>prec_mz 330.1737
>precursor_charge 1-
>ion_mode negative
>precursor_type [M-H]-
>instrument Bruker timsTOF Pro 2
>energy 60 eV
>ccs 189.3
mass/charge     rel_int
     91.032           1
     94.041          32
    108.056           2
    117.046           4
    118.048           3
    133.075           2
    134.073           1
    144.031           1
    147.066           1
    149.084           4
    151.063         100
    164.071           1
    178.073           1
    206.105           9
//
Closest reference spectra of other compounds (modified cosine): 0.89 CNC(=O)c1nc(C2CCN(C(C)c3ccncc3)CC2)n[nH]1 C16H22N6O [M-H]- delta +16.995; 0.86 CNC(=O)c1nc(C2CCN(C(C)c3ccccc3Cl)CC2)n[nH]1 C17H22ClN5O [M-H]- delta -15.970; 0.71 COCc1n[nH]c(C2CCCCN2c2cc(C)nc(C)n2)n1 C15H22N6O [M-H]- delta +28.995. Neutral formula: C17H22FN5O. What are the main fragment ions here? 206.105 C9H12N5O-; 151.063 C6H7N4O-; 117.046 C7H5N2-; 94.041 C4H4N3-. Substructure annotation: amide; tertiary amine; benzene ring; piperidine; aryl fluoride. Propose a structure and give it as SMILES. CNC(=O)c1nc(C2CCN(C(C)c3ccccc3F)CC2)n[nH]1.
